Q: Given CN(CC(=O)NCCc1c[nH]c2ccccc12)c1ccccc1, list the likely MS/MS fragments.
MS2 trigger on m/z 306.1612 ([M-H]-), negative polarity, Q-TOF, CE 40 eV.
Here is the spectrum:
masses = np.array([92.052, 116.051, 146.059, 159.091, 163.088, 306.159])
heights = np.array([35, 6, 7, 10, 100, 2])
